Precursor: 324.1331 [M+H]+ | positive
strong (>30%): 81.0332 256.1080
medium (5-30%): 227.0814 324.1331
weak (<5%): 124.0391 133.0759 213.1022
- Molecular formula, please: C18H17N3O3
- Deduce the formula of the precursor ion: C18H18N3O3+
- What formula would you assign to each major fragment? 256.1080 C14H14N3O2+, 227.0814 C13H11N2O2+, 213.1022 C13H13N2O+, 81.0332 C5H5O+
- What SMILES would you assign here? C1(=O)CC(c2nc(-c3ccc(C)cc3)no2)CN1Cc1ccco1
- Instrument: Orbitrap ID-X
- Energy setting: NCE 15%
